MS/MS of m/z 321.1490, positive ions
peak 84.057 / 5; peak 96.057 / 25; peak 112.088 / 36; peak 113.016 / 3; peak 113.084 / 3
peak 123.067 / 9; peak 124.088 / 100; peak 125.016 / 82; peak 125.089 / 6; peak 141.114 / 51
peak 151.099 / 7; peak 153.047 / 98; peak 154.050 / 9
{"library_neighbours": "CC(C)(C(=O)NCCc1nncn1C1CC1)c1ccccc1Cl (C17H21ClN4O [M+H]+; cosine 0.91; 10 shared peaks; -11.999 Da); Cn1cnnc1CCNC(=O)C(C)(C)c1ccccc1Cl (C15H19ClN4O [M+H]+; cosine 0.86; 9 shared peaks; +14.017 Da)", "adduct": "[M+H]+", "neutral_mass": "320.1404", "formula": "C16H21ClN4O", "fragments": "153.047 C9H10Cl+; 151.099 C7H11N4+; 141.114 C6H13N4+; 125.016 C7H6Cl+; 124.088 C6H10N3+; 123.067 C5H7N4+; 112.088 C5H10N3+; 96.057 C4H6N3+", "groups": "amide, benzene ring, aryl chloride", "name": "2-(3-chlorophenyl)-N-[2-(4-ethyl-4H-1,2,4-triazol-3-yl)ethyl]-2-methylpropanamide", "smiles": "CCn1cnnc1CCNC(=O)C(C)(C)c1cccc(Cl)c1", "instrument": "Bruker timsTOF Pro 2", "collision_energy": "40 eV", "ccs": "176.2"}
